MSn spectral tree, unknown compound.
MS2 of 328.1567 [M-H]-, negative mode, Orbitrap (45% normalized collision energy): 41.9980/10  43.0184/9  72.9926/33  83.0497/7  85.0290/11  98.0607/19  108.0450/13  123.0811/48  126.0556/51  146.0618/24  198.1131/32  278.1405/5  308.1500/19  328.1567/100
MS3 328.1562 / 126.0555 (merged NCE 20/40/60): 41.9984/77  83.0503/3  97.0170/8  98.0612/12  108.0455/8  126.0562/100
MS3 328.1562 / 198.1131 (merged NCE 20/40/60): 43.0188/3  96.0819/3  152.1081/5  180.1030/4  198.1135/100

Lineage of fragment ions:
C16H23FNO5-, minus C10H15FO3 gives C6H8NO2-
C16H23FNO5-, minus C6H7FO2 gives C10H16NO3-
FORMULA: C16H24FNO5
SMILES: OC(=O)C1CCC(C2CCN(C(=O)C3(F)CCOCC3)CC2)O1
